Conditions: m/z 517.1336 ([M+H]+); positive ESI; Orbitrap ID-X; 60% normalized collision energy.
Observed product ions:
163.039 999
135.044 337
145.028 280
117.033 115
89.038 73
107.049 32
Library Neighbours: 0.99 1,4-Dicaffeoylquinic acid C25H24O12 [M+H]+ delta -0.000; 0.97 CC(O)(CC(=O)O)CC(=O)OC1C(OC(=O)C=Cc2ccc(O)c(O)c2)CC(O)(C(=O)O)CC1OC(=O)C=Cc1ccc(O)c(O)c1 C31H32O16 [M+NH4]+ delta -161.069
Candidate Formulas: C25H24O12 (-0.9 ppm), C17H16F4N10O5 (+4.3 ppm), C25H23F6O3P (-5.0 ppm); 284 CHNOPSFCl formulas within 5 ppm
Formula: C25H24O12
Fragments: 163.039 C9H7O3+; 145.028 C9H5O2+; 135.044 C8H7O2+
Rdbe: 14
Class: Organooxygen compounds / Alcohols and polyols
Smiles: O=C(C=Cc1ccc(O)c(O)c1)OC1CC(O)(C(=O)O)CC(OC(=O)C=Cc2ccc(O)c(O)c2)C1O
Name: Dicaffeoylquinic acid
Main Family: Asteraceae
